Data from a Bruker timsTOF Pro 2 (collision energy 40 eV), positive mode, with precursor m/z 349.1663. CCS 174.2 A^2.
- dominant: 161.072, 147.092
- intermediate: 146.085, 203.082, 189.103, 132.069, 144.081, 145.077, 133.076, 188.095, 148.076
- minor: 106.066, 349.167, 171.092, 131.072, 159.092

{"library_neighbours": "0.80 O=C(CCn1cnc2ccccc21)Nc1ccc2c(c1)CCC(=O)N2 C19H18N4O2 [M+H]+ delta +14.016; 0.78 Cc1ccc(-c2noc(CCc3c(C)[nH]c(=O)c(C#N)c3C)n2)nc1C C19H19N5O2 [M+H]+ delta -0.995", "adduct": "[M+H]+", "formula": "C20H20N4O2", "fragments": "203.082 C11H11N2O2+, 189.103 C11H13N2O+, 161.072 C9H9N2O+, 147.092 C9H11N2+, 146.085 C9H10N2+", "rdbe": "13", "smiles": "Cc1[nH]c(=O)c(C#N)c(C)c1CCC(=O)Nc1ccc2ccn(C)c2c1"}
